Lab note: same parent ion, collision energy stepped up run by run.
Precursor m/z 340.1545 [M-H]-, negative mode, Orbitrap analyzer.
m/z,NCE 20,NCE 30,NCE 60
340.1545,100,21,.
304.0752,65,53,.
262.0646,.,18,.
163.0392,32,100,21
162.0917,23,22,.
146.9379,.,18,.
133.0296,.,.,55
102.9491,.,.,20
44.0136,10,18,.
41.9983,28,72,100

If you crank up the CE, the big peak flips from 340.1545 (C20H22NO4-) to 41.9983 (CNO-).
Formula: C20H23NO4
Smiles: CCC(C(=O)NCCC(O)c1ccc2c(c1)OCO2)c1ccccc1
